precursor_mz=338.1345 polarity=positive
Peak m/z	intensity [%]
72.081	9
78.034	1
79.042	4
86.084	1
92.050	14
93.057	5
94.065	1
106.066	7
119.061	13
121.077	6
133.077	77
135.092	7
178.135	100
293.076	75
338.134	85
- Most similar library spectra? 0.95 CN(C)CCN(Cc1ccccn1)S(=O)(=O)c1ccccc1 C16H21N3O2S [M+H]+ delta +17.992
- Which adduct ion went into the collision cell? [M+H]+
- what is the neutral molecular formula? C16H20FN3O2S
- Assign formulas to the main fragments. 293.076 C14H14FN2O2S+, 92.050 C6H6N+, 72.081 C4H10N+
- Which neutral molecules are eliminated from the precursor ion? C2H7N (dimethylamine or ethylamine) to 293.076
- Rings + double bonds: 8
- Structure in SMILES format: CN(C)CCN(Cc1ccccn1)S(=O)(=O)c1cccc(F)c1
- Which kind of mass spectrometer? Bruker timsTOF Pro 2
- Collision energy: stepped 20/40/60 eV
- Collision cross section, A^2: 172.0
